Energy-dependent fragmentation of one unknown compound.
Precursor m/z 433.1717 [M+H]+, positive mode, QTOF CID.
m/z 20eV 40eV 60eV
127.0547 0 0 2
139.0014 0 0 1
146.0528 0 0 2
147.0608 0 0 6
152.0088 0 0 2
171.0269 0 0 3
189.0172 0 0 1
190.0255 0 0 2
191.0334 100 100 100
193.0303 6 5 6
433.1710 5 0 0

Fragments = 191.0334 C11H8FS+
Formula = C21H25FN4O3S
Smiles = CC(=O)NCC(=O)NCC(=O)N1CCN(Cc2ccc(-c3ccccc3F)s2)CC1
